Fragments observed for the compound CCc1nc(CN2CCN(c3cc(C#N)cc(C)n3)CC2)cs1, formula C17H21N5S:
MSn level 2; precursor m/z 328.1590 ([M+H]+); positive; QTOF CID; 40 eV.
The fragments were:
Major at m/z 126.0380 [C6H8NS+]; 160.0877 [C9H10N3+].
Moderate at m/z 70.9952; 186.1028 [C11H12N3+].
Minor at m/z 117.0456 [C7H5N2+]; 134.0715 [C7H8N3+].
